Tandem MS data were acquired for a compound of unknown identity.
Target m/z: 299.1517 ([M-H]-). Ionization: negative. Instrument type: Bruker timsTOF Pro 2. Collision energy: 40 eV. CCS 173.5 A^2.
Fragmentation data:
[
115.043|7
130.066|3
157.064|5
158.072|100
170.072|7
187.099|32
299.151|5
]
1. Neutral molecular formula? C16H20N4O2
2. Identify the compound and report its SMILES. CC1CCC(C(=O)NCCc2nc(-c3ccccc3)n[nH]2)O1
3. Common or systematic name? rac-(2R,5R)-5-methyl-N-[2-(3-phenyl-1H-1,2,4-triazol-5-yl)ethyl]oxolane-2-carboxamide
